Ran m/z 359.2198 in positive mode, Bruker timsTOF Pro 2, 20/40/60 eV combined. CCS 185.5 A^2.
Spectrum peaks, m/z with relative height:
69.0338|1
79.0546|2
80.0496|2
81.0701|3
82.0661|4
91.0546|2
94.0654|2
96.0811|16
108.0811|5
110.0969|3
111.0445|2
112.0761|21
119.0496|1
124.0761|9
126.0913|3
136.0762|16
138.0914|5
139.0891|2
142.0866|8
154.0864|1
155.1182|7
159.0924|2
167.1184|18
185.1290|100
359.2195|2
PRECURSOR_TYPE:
[M+H]+
Formula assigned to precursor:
C18H27N6O2+
Key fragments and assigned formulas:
185.1290 C9H17N2O2+; 167.1184 C9H15N2O+; 112.0761 C6H10NO+
m/z 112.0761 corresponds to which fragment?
C6H10NO+
Neutral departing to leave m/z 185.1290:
C9H10N4
Composition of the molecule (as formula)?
C18H26N6O2
DBE:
9
Can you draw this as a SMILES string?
CNC(=O)CC1(O)CCCN(Cc2nnnn2-c2c(C)cccc2C)C1
